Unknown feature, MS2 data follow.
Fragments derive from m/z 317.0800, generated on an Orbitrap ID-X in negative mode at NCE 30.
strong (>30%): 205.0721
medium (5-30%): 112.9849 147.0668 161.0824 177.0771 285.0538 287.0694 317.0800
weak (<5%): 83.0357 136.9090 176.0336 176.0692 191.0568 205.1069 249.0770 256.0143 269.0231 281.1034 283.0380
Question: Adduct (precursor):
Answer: [M-H]-
Question: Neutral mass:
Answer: 318.0884
Question: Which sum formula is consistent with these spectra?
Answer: C15H15ClN4O2
Question: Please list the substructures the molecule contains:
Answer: ester, methoxy, guanidine, benzene ring, aryl chloride
Question: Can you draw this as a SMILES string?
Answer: C1(C(=O)OC)=C(CC)N=C2N=CNN2C1c1ccccc1Cl
